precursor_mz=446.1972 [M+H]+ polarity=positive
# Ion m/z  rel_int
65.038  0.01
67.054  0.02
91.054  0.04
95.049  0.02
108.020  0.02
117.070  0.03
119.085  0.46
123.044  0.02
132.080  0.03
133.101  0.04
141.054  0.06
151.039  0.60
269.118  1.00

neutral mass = 445.1889
formula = C27H27NO5
fragments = 269.118 C17H17O3+, 151.039 C8H7O3+, 132.080 C9H10N+, 119.085 C9H11+, 117.070 C9H9+, 91.054 C7H7+
rdbe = 15
smiles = COc1ccc(C(=O)NC2(C(=O)O)Cc3ccccc3C2)cc1OCCc1cccc(C)c1
instrument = Orbitrap ID-X
collision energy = merged NCE 15/20/60
